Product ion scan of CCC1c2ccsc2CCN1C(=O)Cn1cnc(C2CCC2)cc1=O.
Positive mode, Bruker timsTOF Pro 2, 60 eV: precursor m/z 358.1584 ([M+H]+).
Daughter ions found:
135.056; 100 C7H7N2O+
151.055; 98
96.045; 79 C5H6NO+
166.069; 69 C9H12NS+
137.040; 62
192.077; 60 C9H10N3O2+
149.042; 55 C9H9S+
107.059; 47 C6H7N2+
97.011; 44 C5H5S+
123.027; 41 C7H7S+
117.070; 40
163.051; 39 C8H7N2O2+
134.019; 38 C8H6S+
136.028; 34 C6H4N2O2+
111.026; 32 C6H7S+
105.070; 28
115.055; 24
138.038; 21 C7H8NS+
135.026; 21 C8H7S+
150.039; 20 C8H8NS+
CCS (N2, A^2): 192.2
